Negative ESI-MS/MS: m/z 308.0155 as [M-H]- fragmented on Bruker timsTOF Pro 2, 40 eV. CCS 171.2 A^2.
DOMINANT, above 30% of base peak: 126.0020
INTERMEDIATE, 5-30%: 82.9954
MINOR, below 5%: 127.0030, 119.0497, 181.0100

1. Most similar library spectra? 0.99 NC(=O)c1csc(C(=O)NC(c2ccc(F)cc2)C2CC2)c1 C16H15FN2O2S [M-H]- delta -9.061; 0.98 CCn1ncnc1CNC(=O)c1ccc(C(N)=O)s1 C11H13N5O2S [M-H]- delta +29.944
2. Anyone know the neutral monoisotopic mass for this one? 309.0226
3. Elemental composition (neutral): C14H12ClNO3S
4. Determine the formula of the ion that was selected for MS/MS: C14H11ClNO3S-
5. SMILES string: O=C(O)CC(NC(=O)c1ccsc1)c1ccccc1Cl
